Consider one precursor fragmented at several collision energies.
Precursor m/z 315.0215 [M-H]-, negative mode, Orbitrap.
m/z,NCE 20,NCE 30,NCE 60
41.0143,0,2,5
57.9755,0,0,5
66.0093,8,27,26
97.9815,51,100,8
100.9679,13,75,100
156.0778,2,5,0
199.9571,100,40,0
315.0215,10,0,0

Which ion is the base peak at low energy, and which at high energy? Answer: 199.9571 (C3HF3N3S2-) and 100.9679 (CF3S-), respectively.
MS2 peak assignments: 199.9571 C3HF3N3S2-, 100.9679 CF3S-, 97.9815 C2N3S-. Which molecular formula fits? C8H11F3N4O2S2. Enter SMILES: CC(CO)CNC(=O)Nc1nnc(SC(F)(F)F)s1.
